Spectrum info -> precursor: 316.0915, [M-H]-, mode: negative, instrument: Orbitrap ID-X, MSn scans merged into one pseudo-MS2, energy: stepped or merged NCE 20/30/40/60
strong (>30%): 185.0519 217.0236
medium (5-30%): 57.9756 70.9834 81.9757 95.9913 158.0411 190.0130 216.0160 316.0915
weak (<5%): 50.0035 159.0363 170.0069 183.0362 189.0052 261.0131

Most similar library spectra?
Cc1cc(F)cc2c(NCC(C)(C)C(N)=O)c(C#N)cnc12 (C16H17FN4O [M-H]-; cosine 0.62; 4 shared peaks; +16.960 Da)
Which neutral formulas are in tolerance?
C9H20ClN3O7 (-0.6 ppm), C16H16FN3OS (-3.3 ppm), C10H24ClN3O2S2 (-3.4 ppm); 27 CHNOPSFCl formulas within 5 ppm
What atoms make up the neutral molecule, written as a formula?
C16H16FN3OS
What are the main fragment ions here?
217.0236 C11H6FN2S-, 216.0160 C11H5FN2S-
SMILES:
CC(C)(C)NC(=O)c1csc2nc(-c3ccc(F)cc3)cn12
